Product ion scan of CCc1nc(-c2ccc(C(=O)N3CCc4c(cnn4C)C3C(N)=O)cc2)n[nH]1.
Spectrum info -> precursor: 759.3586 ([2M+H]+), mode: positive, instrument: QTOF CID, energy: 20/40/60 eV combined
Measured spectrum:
strong (>30%): 200.0830 [C11H10N3O+] 335.1613 [C18H19N6O+] 363.1559 [C19H19N6O2+]
weak (<5%): 172.0852 [C10H10N3+]
